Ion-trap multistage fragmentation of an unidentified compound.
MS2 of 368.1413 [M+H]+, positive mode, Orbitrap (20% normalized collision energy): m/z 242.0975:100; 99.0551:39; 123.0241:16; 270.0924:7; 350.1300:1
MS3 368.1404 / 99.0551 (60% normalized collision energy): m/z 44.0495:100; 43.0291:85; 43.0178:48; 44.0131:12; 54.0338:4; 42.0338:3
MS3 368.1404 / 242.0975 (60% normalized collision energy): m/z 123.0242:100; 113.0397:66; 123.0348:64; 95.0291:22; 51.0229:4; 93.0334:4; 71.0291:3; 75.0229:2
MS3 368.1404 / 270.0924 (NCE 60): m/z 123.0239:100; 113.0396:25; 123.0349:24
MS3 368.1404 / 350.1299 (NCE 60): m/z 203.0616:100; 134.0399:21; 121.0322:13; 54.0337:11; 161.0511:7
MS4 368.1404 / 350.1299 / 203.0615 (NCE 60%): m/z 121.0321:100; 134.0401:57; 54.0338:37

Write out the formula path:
C20H19FN3O3+, minus C16H12FNO2 gives C4H7N2O+
C20H19FN3O3+, minus C5H6N2O2 gives C15H13FNO+
C20H19FN3O3+, minus C4H6N2O gives C16H13FNO2+
C20H19FN3O3+, minus H2O gives C20H17FN3O2+
- Give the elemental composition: C20H18FN3O3
- Structural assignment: c1ccccc1CC(NC(=O)c1cccc(F)c1)C(=O)Nc1cc(C)on1
